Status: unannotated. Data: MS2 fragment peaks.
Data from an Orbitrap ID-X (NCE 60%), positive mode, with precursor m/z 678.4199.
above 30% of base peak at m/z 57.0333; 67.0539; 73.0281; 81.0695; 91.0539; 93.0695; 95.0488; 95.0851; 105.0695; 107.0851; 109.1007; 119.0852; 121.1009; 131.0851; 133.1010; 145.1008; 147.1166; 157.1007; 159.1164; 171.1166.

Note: [M+NH4]+ assumed; M = 678.4199 - 18.0338 = 660.3861 Da.
Of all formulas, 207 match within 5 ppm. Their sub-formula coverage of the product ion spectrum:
C34H48N10O4 +0.1 ppm, 100%
C38H57FO6S +0.1 ppm, 100%
C36H51F3N4O4 -0.3 ppm, 100%
C37H56O10 -1.9 ppm, 100%
Rather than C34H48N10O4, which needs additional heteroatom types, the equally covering C37H56O10 is selected (-1.9 ppm, RDBE 10).
Which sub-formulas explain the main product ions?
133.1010 C10H13+, loss of C27H47NO10
121.1009 C9H13+, loss of C28H47NO10
119.0852 C9H11+, loss of C28H49NO10
107.0851 C8H11+, loss of C29H49NO10
105.0695 C8H9+, loss of C29H51NO10
95.0851 C7H11+, loss of C30H49NO10
73.0281 C3H5O2+, loss of C34H55NO8
Output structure CC(=O)OC1CC23CC24CCC(OC2OCC(O)C(O)C2O)C(C)(C)C4CCC3C2(C)CC3OC4(CC(C)C3C12C)OCC1(C)OC14, formula C37H56O10.
Pathway/superclass/class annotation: Terpenoids > Triterpenoids > Cycloartane triterpenoids
Identify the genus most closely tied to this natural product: Actaea
